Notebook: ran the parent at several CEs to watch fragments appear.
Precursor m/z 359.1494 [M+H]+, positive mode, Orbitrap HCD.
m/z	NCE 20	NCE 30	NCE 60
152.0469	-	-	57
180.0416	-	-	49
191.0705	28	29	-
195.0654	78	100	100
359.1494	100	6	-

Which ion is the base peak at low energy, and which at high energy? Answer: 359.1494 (C20H23O6+) and 195.0654 (C10H11O4+), respectively.
Key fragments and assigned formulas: 195.0654 C10H11O4+; 191.0705 C11H11O3+; 180.0416 C9H8O4+; 152.0469 C8H8O3+. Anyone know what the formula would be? C20H22O6. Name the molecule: 3,4,2',4',6'-PENTAMETHOXYCHALCONE. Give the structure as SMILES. COc1cc(OC)c(C(=O)C=Cc2ccc(OC)c(OC)c2)c(OC)c1.
